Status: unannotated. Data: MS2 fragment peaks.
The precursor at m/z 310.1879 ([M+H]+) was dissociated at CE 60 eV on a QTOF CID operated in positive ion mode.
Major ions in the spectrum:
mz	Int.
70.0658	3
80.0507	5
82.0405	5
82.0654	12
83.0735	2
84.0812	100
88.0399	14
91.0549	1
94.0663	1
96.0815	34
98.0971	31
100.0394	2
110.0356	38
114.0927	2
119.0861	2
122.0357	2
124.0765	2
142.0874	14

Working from [M+H]+: M = 310.1879 - 1.0073 = 309.1806 Da.
Entry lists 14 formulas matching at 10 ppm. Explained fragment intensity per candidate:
C14H23N5O3 +1.7 ppm, 100%
C11H24FN5O4 -2.0 ppm, 99%
C14H23F4N3 -7.1 ppm, 86%
Coverage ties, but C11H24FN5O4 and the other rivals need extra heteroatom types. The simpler C14H23N5O3 is right (+1.7 ppm; RDBE 6).
Sub-formulas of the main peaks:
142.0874 C7H12NO2+, loss of C7H12N4O
110.0356 C4H4N3O+, loss of C10H20N2O2
98.0971 C6H12N+, loss of C8H12N4O3
96.0815 C6H10N+, loss of C8H14N4O3
88.0399 C3H6NO2+, loss of C11H18N4O
84.0812 C5H10N+, loss of C9H14N4O3; tetrahydropyridinium (piperidine type)
82.0654 C5H8N+, loss of C9H16N4O3
82.0405 C3H4N3+, loss of C11H20N2O3
80.0507 C5H6N+, loss of C9H18N4O3
Fragment-to-structure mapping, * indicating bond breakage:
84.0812 *C1CCN(*)CC1
82.0654 *C1CCN(*)CC1
82.0405 *c1ncn(*)c1N
80.0507 *C1CCN(*)CC1
Identified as C1CN(C(=O)COC(C)C)CCC1n1cnc(C(N)=O)c1N (molecular formula C14H23N5O3).
